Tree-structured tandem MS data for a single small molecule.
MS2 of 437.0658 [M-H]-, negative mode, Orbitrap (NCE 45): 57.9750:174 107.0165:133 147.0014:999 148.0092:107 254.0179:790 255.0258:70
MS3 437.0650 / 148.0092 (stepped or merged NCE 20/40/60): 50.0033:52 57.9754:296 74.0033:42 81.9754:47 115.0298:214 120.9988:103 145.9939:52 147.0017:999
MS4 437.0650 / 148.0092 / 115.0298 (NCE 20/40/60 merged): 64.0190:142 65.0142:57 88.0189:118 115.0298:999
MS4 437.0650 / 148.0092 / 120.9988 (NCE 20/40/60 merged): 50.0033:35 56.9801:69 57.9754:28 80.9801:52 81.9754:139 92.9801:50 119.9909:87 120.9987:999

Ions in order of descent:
C19H21N2O4S3-, minus C12H17O4S2 gives C7H4N2S-, minus HS gives C7H3N2-
C19H21N2O4S3-, minus C12H17O4S2 gives C7H4N2S-, minus CHN gives C6H3NS-
Formula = C19H22N2O4S3
Smiles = CCCS(=O)(=O)c1nc2ccc(NS(=O)(=O)Cc3cc(C)ccc3C)cc2s1
Name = 1-(2,5-DIMETHYLPHENYL)-N-[2-(PROPANE-1-SULFONYL)-1,3-BENZOTHIAZOL-6-YL]METHANESULFONAMIDE
